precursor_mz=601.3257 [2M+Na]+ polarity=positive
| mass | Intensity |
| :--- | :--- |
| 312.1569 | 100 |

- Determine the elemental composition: C17H23NO3
- Instrument: Bruker timsTOF Pro 2
- Which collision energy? 60 eV
- Collision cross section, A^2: 252.2
